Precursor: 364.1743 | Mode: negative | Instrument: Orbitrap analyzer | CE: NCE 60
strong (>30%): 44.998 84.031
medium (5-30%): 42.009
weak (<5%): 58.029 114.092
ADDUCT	[M+HCOO]-
NEUTRAL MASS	319.1757
FORMULA	C14H21N7O2
FRAGMENTS	84.031 CH2N5-; 58.029 C2H4NO-
SMILES	CC(C)(C)NC(=O)COc1ccc(CNn2nnnc2N)cc1
